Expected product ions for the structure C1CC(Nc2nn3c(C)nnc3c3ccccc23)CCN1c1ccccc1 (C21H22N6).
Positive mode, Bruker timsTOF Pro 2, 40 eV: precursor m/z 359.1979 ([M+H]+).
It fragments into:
104.0495;11 <C7H6N+>
106.0656;18 <C7H8N+>
118.0651;7 <C8H8N+>
132.0812;24 <C9H10N+>
158.0969;23 <C11H12N+>
160.1127;100 <C11H14N+>
200.0938;45 <C10H10N5+>
359.1991;42 <C21H23N6+>
